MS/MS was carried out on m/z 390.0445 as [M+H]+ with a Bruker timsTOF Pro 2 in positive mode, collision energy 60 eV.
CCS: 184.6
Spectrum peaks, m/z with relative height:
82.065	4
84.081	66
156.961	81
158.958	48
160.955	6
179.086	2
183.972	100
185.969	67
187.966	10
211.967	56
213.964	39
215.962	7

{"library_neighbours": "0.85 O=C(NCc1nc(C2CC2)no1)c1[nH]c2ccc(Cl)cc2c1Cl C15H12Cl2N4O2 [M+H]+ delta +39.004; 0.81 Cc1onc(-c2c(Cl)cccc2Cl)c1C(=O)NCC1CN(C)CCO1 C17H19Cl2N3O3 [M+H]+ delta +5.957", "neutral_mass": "389.0368", "formula": "C15H17Cl2N3O3S", "smiles": "CS(=O)(=O)NC1CCN(C(=O)c2[nH]c3ccc(Cl)cc3c2Cl)CC1"}
